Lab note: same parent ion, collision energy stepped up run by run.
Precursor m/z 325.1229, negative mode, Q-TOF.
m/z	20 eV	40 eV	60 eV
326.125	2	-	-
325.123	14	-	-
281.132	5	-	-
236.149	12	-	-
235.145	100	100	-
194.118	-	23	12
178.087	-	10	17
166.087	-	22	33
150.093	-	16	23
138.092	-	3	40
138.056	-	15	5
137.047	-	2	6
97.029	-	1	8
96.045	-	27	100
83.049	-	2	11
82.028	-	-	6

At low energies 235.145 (C13H19N2O2-) dominates the spectrum; 96.045 (C5H6NO-) does so at high energies.
{"adduct": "[M-H]-", "fragments": "235.145 C13H19N2O2-; 178.087 C10H12NO2-; 166.087 C9H12NO2-; 150.093 C9H12NO-; 138.092 C8H12NO-; 138.056 C7H8NO2-; 96.045 C5H6NO-; 83.049 C5H7O-", "formula": "C15H22N2O4S", "smiles": "O=C(NC1(C(=O)O)CCSC1)C1CC(=O)N(C2CCCC2)C1", "name": "3-(1-cyclopentyl-5-oxopyrrolidine-3-amido)thiolane-3-carboxylic acid"}
